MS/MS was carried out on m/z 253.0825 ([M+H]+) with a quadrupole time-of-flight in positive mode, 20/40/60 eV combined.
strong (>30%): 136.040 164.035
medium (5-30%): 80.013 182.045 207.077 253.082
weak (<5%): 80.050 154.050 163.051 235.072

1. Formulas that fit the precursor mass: C11H12N2O5 (+2.4 ppm), C9H14F2N2O2S (+3.2 ppm), C11H21ClS2 (-8.3 ppm); 22 CHNOPSFCl formulas within 10 ppm
2. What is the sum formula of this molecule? C11H12N2O5
3. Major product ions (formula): 207.077 C10H11N2O3+; 164.035 C8H6NO3+; 136.040 C7H6NO2+
4. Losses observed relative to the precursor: CH2O2 (formic acid (or H2O + CO)) to 207.077
5. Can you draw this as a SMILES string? CC(NC(=O)c1ccc2c(n1)OCCO2)C(=O)O
